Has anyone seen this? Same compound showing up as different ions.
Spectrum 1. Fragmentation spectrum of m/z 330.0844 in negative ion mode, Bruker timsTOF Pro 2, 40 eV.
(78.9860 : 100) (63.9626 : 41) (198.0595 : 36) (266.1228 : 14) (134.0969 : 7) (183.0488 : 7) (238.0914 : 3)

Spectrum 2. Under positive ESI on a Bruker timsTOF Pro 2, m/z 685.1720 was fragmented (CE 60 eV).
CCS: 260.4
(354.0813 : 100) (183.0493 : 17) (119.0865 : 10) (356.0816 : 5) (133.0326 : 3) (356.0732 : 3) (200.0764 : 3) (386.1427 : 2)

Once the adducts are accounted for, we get 331.0917 from 330.0844 as [M-H]-, 331.0914 from 685.1720 as [2M+Na]+.
- Anyone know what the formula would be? C14H21NO4S2
- Major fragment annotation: from the [M-H]- precursor, 266.1228 C14H20NO2S-; 198.0595 C9H12NO2S-; 183.0488 C9H11O2S-; 78.9860 CH3O2S-; 63.9626 O2S-
- Annotation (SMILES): CCCc1ccc(S(=O)(=O)NC2(C)CCS(=O)(=O)C2)cc1
